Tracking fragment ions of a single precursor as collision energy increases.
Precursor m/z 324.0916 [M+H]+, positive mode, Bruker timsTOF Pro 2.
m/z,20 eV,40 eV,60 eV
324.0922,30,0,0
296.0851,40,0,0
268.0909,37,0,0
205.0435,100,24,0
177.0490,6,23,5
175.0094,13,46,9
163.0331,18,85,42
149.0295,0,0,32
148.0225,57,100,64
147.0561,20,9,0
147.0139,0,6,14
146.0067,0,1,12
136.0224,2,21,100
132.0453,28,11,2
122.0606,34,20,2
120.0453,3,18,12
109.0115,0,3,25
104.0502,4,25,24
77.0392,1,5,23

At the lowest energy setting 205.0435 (C10H9N2OS+) is the base peak; at the highest, 136.0224 (C7H6NS+) is.
1. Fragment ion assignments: 205.0435 C10H9N2OS+, 177.0490 C9H9N2S+, 163.0331 C8H7N2S+, 149.0295 C8H7NS+, 148.0225 C8H6NS+, 147.0139 C8H5NS+, 146.0067 C8H4NS+, 136.0224 C7H6NS+
2. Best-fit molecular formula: C16H13N5OS
3. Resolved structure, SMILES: O=C(Cn1nnc2ccccc21)NCc1nc2ccccc2s1
